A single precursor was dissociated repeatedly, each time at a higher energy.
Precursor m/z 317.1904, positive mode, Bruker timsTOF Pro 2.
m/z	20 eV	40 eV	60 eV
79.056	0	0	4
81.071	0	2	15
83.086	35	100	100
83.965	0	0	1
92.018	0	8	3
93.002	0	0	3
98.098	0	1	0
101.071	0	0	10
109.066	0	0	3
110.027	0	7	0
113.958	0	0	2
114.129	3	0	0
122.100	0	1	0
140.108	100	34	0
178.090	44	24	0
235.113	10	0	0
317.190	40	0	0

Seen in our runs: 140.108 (C8H14NO+) tops the low-energy scan, 83.086 (C6H11+) tops the high-energy scan.
{"adduct": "[M+H]+", "formula": "C15H28N2O3S", "smiles": "CN(C(=O)NCCS(=O)(=O)CC1CCC1)C1CCCCC1"}
